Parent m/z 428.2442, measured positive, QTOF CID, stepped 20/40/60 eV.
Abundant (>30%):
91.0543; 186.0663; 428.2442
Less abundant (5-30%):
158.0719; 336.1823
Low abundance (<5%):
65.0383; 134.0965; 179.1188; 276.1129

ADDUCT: [M+H]+
FORMULA: C26H29N5O
SMILES: Cc1nnc(-c2ccc(C(=O)N3CC4CCC3C3CN(Cc5ccccc5)CC43)cc2)[nH]1
